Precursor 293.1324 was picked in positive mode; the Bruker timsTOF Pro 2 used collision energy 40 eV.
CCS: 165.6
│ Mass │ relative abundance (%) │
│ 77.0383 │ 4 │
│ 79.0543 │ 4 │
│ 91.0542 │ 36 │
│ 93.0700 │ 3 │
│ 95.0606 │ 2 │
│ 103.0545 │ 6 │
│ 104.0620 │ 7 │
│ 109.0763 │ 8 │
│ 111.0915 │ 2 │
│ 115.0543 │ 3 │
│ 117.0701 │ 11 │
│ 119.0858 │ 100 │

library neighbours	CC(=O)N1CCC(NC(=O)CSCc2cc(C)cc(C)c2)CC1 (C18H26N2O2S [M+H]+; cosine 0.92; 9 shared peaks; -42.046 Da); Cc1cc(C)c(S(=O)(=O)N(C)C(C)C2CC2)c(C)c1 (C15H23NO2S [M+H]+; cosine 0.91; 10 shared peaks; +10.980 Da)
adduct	[M+H]+
neutral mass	292.1245
formula	C15H20N2O2S
smiles	CCc1nc(C)cn1S(=O)(=O)c1ccc(C)c(C)c1C
name	2-ethyl-4-methyl-1-(2,3,4-trimethylbenzenesulfonyl)-1H-imidazole
